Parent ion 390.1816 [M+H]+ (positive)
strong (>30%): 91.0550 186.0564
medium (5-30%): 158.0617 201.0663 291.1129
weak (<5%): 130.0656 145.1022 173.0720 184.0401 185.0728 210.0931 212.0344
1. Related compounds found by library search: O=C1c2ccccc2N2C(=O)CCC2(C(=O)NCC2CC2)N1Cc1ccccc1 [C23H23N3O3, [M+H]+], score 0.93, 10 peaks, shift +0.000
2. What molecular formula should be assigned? C23H23N3O3
3. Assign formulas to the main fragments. 291.1129 C18H15N2O2+; 201.0663 C11H9N2O2+; 186.0564 C11H8NO2+; 173.0720 C10H9N2O+; 158.0617 C10H8NO+; 91.0550 C7H7+
4. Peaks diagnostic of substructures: 91.0550 = benzyl/tropylium
5. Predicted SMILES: C=C(C)CNC(=O)C12CCC(=O)N1c1ccccc1C(=O)N2Cc1ccccc1
6. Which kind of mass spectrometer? Bruker timsTOF Pro 2
7. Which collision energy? 40 eV
8. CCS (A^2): 188.8
